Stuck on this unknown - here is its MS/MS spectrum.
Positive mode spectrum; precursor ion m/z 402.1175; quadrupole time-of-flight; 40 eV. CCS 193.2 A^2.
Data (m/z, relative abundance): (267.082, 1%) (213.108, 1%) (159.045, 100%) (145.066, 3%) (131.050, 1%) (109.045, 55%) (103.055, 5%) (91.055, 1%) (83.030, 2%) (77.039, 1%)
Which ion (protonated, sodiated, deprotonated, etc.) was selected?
[M+H]+
Which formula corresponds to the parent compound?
C21H20FNO4S
Give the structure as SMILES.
Cc1c(C(=O)N(Cc2cccc(F)c2)C2CCS(=O)(=O)C2)oc2ccccc12
